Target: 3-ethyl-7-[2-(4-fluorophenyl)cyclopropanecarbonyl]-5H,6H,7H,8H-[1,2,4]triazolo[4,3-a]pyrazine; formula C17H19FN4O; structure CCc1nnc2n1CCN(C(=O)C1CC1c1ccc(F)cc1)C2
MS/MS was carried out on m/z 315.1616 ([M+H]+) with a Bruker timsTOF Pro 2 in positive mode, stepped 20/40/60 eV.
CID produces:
intense, above 30% of base peak: 145.045 [C10H6F+] / 315.162 [C17H20FN4O+] | moderate, 5-30%: 109.045 [C7H6F+] / 110.071 [C5H8N3+] / 115.055 [C9H7+] / 125.039 [C10H5+] / 133.045 [C9H6F+] / 135.061 [C9H8F+] / 153.114 / 163.056 [C10H8FO+] | faint, below 5%: 173.051
CCS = 180.0
